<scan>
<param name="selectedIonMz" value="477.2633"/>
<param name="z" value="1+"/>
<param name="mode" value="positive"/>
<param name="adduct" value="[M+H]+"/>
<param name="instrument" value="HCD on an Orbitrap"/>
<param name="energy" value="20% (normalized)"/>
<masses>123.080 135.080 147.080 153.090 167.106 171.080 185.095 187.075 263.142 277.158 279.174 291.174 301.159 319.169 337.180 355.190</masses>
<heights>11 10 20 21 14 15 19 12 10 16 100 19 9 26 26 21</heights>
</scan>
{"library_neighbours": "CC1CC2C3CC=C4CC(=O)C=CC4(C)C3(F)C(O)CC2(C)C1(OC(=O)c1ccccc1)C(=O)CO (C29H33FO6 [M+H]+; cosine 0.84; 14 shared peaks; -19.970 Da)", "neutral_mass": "476.2574", "candidate_formulas": "C22H37F5O5 (-0.2 ppm), C17H41ClN6O5S (+2.6 ppm), C27H37FO6 (-2.9 ppm), C23H34ClFN8 (-3.9 ppm); 85 CHNOPSFCl formulas within 5 ppm", "formula": "C27H37FO6", "fragments": "355.190 C22H27O4+, 337.180 C22H25O3+, 319.169 C22H23O2+, 185.095 C13H13O+, 171.080 C12H11O+, 167.106 C10H15O2+, 153.090 C9H13O2+, 147.080 C10H11O+", "smiles": "CCCCC(=O)OC1(C(=O)CO)C(C)CC2C3CCC4=CC(=O)C=CC4(C)C3(F)C(O)CC21C", "name": "Betamethasone valerate"}
